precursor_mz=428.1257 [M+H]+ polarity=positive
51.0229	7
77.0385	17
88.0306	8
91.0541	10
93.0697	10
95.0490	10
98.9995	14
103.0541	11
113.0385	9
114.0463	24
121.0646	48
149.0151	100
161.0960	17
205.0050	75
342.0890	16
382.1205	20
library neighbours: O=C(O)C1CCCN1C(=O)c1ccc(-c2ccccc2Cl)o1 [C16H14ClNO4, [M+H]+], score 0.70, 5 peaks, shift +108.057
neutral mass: 427.1187
candidate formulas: C23H22ClNO5 (-0.5 ppm), C14H23F6N3OS2 (-0.6 ppm), C14H24ClFN5O5P (-0.8 ppm), C13H28ClFNO9P (+2.3 ppm), C22H19F2N3O2S (+4.3 ppm); 111 CHNOPSFCl formulas within 5 ppm
formula: C23H22ClNO5
rdbe: 13
smiles: CC(C)(Oc1ccc(CCNC(=O)c2ccc(-c3ccc(Cl)cc3)o2)cc1)C(=O)O
instrument: Orbitrap ID-X, MSn scans merged into one pseudo-MS2
collision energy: merged NCE 20/30/40/60
